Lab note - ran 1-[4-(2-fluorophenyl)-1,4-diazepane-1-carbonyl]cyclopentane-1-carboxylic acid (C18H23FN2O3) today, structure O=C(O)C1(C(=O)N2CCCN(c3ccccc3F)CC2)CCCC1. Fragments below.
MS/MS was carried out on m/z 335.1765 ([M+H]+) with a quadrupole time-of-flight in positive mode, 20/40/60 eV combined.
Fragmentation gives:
strong (>30%): 195.1305 [C11H16FN2+] 273.1766 [C17H22FN2+]
medium (5-30%): 124.0569 [C7H7FN+] 138.0732 [C8H9FN+] 167.0989 [C9H12FN2+] 179.0994 [C10H12FN2+] 291.1877 [C17H24FN2O+] 335.1777 [C18H24FN2O3+]
weak (<5%): 95.0498 122.0408 [C7H5FN+] 124.1130 [C8H14N+] 150.0726 [C9H9FN+] 164.0880 [C10H11FN+] 176.0877 [C11H11FN+] 178.1036 [C11H13FN+] 192.1065 [C11H13FN2+] 193.0784 [C10H10FN2O+] 193.1138 [C11H14FN2+] 317.1671 [C18H22FN2O2+]
